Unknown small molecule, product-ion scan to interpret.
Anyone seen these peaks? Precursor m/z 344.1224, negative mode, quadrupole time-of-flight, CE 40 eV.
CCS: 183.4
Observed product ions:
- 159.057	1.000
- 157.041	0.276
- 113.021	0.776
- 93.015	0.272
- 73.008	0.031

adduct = [M-H]-
neutral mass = 345.1289
precursor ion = C18H16F2N3O2-
fragments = 159.057 C9H7N2O-; 157.041 C9H5N2O-; 113.021 C6H3F2-
formula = C18H17F2N3O2
rdbe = 11
groups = amide, urea, benzene ring, aryl fluoride
smiles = CCNC(=O)N1CCc2ccc(NC(=O)c3cccc(F)c3F)cc21
name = 6-(2,3-difluorobenzamido)-N-ethyl-2,3-dihydro-1H-indole-1-carboxamide
